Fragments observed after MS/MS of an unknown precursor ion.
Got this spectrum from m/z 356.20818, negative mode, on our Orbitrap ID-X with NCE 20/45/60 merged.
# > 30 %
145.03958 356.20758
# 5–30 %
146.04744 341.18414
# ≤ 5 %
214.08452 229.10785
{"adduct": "[M-H]-", "neutral_mass": "357.2165", "precursor_ion": "C19H26N5O2-", "fragments": "341.18414 C18H23N5O2-; 229.10785 C12H13N4O-", "formula": "C19H27N5O2", "rdbe": "9", "groups": "amide; methoxy; tertiary amine; benzene ring; piperazine; pyrrolidine; imidazole", "smiles": "COc1ccc2nc(CN3CCN(CC(=O)N4CCCC4)CC3)[nH]c2c1"}
